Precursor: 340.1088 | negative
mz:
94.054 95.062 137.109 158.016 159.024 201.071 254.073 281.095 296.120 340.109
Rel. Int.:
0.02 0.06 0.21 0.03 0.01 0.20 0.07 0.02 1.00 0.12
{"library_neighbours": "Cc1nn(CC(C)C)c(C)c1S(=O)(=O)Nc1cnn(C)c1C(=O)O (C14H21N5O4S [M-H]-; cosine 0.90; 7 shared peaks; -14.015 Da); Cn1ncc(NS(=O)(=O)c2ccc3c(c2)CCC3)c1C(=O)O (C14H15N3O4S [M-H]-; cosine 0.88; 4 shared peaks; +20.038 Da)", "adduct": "[M-H]-", "candidate_formulas": "C13H25ClNO5P (+0.6 ppm), C13H19N5O4S (+0.9 ppm), C13H17ClFN7O (-1.9 ppm), C7H19ClF3N7O3 (-8.6 ppm), C16H21FNO4P (-9.2 ppm); 63 CHNOPSFCl formulas within 10 ppm", "formula": "C13H19N5O4S", "groups": "carboxylic acid; sulfonamide; pyrazole", "smiles": "C(C)(C)n1nc(C)c(S(=O)(=O)Nc2cnn(C)c2C(=O)O)c1C", "instrument": "Bruker timsTOF Pro 2", "collision_energy": "20/40/60 eV combined", "ccs": "169.4"}
